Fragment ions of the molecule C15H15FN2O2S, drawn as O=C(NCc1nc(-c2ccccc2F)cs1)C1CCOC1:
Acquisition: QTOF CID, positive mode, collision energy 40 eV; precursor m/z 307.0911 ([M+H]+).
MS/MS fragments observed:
M/Z;relative abundance
152.0094;100.0
192.0282;95.5
194.0248;6.1
154.0048;4.8
71.0493;4.4
99.0442;4.2
69.0338;2.3
